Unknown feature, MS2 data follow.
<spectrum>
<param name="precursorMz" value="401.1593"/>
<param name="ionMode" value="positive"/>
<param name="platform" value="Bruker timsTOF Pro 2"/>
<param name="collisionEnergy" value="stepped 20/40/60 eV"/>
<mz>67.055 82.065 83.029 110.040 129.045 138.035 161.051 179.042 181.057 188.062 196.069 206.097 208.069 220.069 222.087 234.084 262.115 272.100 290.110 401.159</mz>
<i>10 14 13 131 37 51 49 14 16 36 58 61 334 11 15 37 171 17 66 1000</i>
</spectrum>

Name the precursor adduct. [M+H]+
What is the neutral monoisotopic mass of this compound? 400.1511
Anyone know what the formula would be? C21H19F3N4O
Number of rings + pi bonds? 13
Please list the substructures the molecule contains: amide; aniline nitrogen; benzene ring; piperidine; pyrimidine; aryl fluoride
Please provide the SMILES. O=C(Nc1ccc(F)cc1)C1CCN(c2nc(C(F)F)nc3ccccc23)CC1
